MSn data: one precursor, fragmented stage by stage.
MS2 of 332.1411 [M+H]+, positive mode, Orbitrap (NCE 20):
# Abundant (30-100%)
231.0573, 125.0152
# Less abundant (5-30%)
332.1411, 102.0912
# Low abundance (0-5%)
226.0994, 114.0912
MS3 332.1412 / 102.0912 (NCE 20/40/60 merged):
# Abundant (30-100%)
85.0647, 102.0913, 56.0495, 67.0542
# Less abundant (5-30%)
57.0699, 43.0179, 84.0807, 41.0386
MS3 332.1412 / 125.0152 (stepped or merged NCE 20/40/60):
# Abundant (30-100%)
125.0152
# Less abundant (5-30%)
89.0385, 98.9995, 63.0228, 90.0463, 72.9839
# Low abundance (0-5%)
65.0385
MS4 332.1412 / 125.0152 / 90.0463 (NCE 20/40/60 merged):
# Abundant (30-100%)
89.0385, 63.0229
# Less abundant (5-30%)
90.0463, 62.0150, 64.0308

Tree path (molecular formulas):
C19H23ClNO2+, minus C14H11ClO gives C5H12NO+
C19H23ClNO2+, minus C12H17NO2 gives C7H6Cl+, minus Cl gives C7H6+
Formula: C19H22ClNO2
Smiles: Clc1ccc(COc2ccccc2CNCC2CCCO2)cc1
